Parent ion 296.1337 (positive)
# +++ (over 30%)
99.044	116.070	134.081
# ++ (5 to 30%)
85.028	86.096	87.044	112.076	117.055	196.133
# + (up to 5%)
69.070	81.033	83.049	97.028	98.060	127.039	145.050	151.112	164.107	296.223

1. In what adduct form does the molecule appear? [M+NH4]+
2. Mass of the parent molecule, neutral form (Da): 278.1002
3. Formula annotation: C11H18O8
4. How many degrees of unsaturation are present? 3
5. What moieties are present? carboxylic acid, alcohol, glycoside
6. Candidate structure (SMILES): C=C(CCOC1OC(CO)C(O)C(O)C1O)C(=O)O
7. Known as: Securiterpenoside
8. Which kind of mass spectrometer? Orbitrap ID-X
9. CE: NCE 30
